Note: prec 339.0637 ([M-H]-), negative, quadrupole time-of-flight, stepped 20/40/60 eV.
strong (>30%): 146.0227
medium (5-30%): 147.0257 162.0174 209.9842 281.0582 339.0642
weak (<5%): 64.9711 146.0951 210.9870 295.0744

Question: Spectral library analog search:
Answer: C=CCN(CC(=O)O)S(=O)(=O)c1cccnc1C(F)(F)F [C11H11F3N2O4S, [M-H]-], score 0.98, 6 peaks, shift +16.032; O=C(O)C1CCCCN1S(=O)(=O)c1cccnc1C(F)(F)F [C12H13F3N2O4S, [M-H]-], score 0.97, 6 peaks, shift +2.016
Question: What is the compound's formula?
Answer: C12H15F3N2O4S
Question: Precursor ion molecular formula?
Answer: C12H14F3N2O4S-
Question: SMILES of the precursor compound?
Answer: CCC(C)N(CC(=O)O)S(=O)(=O)c1cccnc1C(F)(F)F
